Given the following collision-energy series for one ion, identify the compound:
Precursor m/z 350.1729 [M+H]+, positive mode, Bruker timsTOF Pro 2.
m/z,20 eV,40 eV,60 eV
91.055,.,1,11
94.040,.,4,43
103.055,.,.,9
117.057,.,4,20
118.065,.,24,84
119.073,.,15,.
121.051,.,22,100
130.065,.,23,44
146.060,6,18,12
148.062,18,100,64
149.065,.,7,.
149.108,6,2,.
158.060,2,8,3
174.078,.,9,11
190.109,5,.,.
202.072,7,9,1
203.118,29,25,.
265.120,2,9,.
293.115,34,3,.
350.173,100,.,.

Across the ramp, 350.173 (C18H20N7O+) is the base peak at the low end and 121.051 (C5H5N4+) at the high end.
{"fragments": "293.115 C15H13N6O+, 203.118 C12H15N2O+, 174.078 C8H8N5+, 148.062 C6H6N5+, 146.060 C9H8NO+, 130.065 C9H8N+, 121.051 C5H5N4+, 119.073 C8H9N+", "formula": "C18H19N7O", "smiles": "c1ccc(C2C(CNc3nccn4cnnc34)CC(=O)N2C2CC2)cn1"}
